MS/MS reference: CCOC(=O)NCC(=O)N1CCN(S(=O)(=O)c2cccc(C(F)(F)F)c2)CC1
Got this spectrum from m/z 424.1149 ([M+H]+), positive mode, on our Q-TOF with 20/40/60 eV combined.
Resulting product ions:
{85.0766 <22>, 86.0840 <10>, 102.0557 <45>, 130.0508 <20>, 295.0726 <100>, 297.0695 <7>, 378.0733 <32>, 424.1157 <30>}
Ion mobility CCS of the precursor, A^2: 192.8
